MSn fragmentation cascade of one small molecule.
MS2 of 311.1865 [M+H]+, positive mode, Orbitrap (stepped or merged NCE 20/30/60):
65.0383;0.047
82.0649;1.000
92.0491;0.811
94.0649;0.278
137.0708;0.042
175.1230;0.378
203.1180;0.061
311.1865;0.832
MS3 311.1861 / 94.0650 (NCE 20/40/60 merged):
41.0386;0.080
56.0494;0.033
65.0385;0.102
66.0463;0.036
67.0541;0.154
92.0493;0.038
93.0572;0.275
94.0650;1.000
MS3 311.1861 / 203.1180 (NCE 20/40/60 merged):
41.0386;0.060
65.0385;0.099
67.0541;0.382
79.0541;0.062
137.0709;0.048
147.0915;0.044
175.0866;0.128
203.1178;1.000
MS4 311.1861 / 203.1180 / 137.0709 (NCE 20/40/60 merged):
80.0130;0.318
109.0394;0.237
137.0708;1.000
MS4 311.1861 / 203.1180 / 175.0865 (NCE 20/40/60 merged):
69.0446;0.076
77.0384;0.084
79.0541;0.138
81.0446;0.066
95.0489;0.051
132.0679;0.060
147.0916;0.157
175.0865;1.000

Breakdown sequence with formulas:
C18H23N4O+, minus C12H15N3O gives C6H8N+
C18H23N4O+, minus C6H8N2 gives C12H15N2O+, minus C5H6 gives C7H9N2O+
C18H23N4O+, minus C6H8N2 gives C12H15N2O+, minus C2H4 gives C10H11N2O+
Question: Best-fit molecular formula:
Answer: C18H22N4O
Question: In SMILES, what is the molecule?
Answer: O=c1ccc(C2CC2)nn1C1CCN(Cc2cccnc2)CC1
